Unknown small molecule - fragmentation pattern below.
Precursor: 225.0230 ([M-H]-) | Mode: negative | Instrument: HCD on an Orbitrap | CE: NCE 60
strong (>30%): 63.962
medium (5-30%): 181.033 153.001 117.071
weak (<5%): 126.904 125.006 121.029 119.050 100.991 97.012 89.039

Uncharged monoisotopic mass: 226.0300. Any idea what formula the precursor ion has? C10H9O4S-. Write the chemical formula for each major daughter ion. 181.033 C9H9O2S-; 153.001 C7H5O2S-; 121.029 C7H5O2-; 117.071 C9H9-; 89.039 C7H5-; 63.962 O2S-. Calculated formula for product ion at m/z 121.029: C7H5O2-. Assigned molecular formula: C10H10O4S. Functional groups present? carboxylic acid, benzene ring. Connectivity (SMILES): O=C(O)c1ccc2c(c1)CCCS2(=O)=O.
